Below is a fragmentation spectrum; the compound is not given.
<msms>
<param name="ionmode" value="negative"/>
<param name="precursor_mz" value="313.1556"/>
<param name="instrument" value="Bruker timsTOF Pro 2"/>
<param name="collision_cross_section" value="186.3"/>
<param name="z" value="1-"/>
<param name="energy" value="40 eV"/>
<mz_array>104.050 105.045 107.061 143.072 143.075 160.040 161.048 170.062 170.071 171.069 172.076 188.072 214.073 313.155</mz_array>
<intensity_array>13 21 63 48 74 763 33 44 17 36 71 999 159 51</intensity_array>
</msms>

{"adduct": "[M-H]-", "formula": "C18H22N2O3", "smiles": "COC1(c2noc(-c3cc4c(cc3O)CCCC4)n2)CCCC1"}
